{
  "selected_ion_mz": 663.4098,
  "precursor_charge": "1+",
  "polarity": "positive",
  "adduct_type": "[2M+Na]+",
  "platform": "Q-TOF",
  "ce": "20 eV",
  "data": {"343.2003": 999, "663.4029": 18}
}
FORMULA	C18H28N2O3
